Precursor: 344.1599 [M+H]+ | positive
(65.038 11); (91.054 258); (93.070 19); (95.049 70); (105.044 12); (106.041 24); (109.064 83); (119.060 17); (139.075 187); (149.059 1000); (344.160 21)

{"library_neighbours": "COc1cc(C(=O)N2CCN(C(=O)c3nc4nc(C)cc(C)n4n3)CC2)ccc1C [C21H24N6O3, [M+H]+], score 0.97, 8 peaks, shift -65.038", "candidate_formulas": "C10H25N5O6S (+0.2 ppm), C18H21N3O4 (-1.7 ppm), C12H26ClN3O6 (+4.7 ppm); 24 CHNOPSFCl formulas within 5 ppm", "formula": "C18H21N3O4", "smiles": "COc1cc(C(=O)N2CCN(C(=O)c3ncoc3C)CC2)ccc1C", "instrument": "Orbitrap ID-X", "collision_energy": "NCE 20/30/60 merged"}
